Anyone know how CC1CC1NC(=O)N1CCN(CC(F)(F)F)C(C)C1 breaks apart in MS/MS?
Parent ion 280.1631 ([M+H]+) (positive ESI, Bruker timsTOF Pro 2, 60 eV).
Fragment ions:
strong (over 30%): [106.046 [C4H6F2N+] / 126.053 [C4H7F3N+] / 167.078 [C6H10F3N2+]]
medium (5 to 30%): [68.049 [C4H6N+] / 83.012 [C2H2F3+] / 92.032 [C3H4F2N+] / 97.075 [C5H9N2+] / 120.064 [C5H8F2N+] / 121.066 / 125.072 [C6H9N2O+] / 166.071 [C6H9F3N2+]]
CCS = 160.9
